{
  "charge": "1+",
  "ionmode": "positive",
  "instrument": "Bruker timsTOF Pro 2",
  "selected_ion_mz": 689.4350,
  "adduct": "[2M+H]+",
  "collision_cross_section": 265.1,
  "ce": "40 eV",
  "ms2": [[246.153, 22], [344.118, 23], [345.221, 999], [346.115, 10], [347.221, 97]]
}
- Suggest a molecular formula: C17H32N2O3S
- SMILES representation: CC(C)(C)CCS(=O)(=O)N1CCC(CN2CCCCC2=O)CC1
